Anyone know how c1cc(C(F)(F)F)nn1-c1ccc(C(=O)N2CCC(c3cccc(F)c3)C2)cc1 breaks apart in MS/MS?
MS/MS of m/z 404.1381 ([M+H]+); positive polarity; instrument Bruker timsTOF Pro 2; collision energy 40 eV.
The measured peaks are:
High [above 30% of base peak]	239.044 [C11H6F3N2O+]
Mid [5-30%]	149.077 / 211.048 [C10H6F3N2+] / 404.138 [C21H18F4N3O+]
Low [below 5%]	109.045 [C7H6F+]
Collision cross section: 200.7
